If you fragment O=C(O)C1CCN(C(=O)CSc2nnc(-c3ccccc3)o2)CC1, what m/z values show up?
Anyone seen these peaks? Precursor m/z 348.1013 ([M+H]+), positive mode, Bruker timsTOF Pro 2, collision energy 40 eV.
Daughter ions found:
> 30 %: 77.0386 82.0652 103.0542 105.0337 128.0711 145.0401 174.0590 202.0539
5–30 %: 84.0806 112.0761 114.0374 127.0629 128.0529 130.0863 142.0864 147.0558 156.0481 159.0557 160.0433 184.0427
